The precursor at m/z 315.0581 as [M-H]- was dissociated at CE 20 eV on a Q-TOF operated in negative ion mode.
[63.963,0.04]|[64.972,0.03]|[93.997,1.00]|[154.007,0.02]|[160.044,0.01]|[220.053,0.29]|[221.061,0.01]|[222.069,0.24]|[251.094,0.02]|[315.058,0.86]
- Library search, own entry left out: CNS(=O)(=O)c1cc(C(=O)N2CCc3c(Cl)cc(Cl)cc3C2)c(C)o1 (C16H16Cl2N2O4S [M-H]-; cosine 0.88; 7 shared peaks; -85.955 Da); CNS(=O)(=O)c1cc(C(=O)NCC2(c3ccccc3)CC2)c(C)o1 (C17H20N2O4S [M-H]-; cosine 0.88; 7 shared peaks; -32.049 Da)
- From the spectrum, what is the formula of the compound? C13H17ClN2O3S
- Formula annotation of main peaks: 222.069 C12H13ClNO-, 220.053 C12H11ClNO-, 93.997 CH4NO2S-
- How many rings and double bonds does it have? 6
- Annotated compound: 1-[1-(3-chlorobenzoyl)pyrrolidin-2-yl]-N-methylmethanesulfonamide
- 2D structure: CNS(=O)(=O)CC1CCCN1C(=O)c1cccc(Cl)c1
